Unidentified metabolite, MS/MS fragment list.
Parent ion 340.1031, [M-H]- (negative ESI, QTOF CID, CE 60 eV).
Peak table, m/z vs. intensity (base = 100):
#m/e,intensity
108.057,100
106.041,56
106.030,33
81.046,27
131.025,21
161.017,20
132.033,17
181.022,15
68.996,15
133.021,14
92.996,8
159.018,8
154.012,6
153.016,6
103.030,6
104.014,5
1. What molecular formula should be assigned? C14H14F3N5O2
2. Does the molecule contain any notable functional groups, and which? amide, pyrazole, trifluoromethyl
3. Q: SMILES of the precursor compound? O=C(Cn1nc(C(F)(F)F)c2c1CCOC2)N1CCn2nccc21
